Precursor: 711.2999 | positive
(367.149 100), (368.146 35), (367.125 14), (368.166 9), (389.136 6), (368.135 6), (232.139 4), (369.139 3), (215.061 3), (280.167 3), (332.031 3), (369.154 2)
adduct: [2M+Na]+
formula: C19H24N2O2S
precursor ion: C38H48N4NaO4S2+
groups: amide, benzene ring, thiazole
smiles: CCC(NC(=O)c1csc(CCc2ccccc2)n1)C1CCOC1
instrument: Bruker timsTOF Pro 2
collision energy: 60 eV
ccs: 269.4
